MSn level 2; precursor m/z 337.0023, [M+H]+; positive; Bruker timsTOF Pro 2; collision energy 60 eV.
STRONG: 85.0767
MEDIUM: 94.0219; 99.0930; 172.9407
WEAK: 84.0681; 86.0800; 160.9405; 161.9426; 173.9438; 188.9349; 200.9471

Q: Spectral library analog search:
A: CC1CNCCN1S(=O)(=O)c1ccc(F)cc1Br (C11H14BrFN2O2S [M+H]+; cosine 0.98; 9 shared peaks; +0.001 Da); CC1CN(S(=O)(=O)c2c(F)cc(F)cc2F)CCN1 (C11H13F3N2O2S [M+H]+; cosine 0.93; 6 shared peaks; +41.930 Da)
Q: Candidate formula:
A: C11H14BrFN2O2S
Q: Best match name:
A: 1-(2-bromo-6-fluorobenzenesulfonyl)-2-methylpiperazine
Q: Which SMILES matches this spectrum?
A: CC1CNCCN1S(=O)(=O)c1c(F)cccc1Br
